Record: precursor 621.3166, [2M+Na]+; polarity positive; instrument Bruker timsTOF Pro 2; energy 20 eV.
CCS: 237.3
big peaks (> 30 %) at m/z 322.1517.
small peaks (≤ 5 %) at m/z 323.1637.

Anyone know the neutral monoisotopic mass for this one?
299.1634
Formula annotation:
C17H21N3O2
